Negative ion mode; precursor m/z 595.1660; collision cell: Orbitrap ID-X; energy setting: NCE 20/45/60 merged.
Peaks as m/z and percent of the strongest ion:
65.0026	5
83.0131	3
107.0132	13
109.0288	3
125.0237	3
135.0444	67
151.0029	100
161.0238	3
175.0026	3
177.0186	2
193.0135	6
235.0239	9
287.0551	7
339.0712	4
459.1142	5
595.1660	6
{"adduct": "[M-H]-", "formula": "C27H32O15", "class": "Flavonoids", "np_class": "Shikimates and Phenylpropanoids > Flavonoids > Flavanones", "name": "Neoeriocitrin", "smiles": "CC1OC(OC2C(Oc3cc(O)c4c(c3)OC(c3ccc(O)c(O)c3)CC4=O)OC(CO)C(O)C2O)C(O)C(O)C1O", "reported_from": "Citrus maxima, Citrus trifoliata, Citrus wilsonii, Citrus reticulata and 4 more"}
